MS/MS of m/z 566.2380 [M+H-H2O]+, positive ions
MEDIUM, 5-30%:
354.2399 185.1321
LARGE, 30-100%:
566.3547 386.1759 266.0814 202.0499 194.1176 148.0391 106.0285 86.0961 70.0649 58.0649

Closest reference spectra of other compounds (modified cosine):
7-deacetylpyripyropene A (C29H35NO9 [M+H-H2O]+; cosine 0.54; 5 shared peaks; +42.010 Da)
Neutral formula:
C31H37NO10
Identify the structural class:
Steroids and steroid derivatives / Hydroxysteroids
Which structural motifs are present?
ester, alcohol, pyridine
Translate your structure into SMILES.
c1c(-c2cccnc2)oc(=O)c2c1OC1(C)C(OC(C)=O)CC3C(C)(COC(C)=O)C(OC(C)=O)CCC3(C)C1C2O
Structure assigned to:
Pyripyropene A
Literature-reported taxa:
Aspergillus fumigatus, Neosartorya pseudofischeri, among others
Instrument:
Orbitrap ID-X
CE:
merged NCE 20/30/60
